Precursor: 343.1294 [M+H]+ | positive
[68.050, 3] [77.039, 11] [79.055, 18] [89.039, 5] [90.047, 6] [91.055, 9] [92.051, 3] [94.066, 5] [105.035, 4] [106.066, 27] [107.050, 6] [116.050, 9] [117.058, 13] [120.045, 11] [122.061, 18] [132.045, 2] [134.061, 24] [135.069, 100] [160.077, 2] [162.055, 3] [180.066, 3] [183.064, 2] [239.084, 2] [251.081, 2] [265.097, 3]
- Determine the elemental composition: C18H18N2O5
- Which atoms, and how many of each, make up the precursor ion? C18H19N2O5+
- For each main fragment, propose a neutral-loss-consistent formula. 135.069 C8H9NO+, 134.061 C8H8NO+, 122.061 C7H8NO+, 120.045 C7H6NO+, 117.058 C8H7N+, 106.066 C7H8N+, 79.055 C6H7+, 77.039 C6H5+
- Are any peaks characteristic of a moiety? 77.039 = phenyl
- SMILES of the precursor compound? CN(C(=O)c1cc(C2CC2)[nH]c(=O)c1)c1ccc(OCC(=O)O)cc1
- Instrument: Bruker timsTOF Pro 2
- Collision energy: 60 eV
- Collision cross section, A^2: 177.6
